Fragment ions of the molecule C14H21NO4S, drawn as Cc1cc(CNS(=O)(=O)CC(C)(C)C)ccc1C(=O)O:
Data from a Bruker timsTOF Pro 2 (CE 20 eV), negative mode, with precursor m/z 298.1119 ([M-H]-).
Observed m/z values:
135.048/6 [C5H11O2S-] 150.060/84 [C5H12NO2S-] 254.122/85 [C13H20NO2S-] 298.112/100 [C14H20NO4S-]
Collision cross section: 173.1
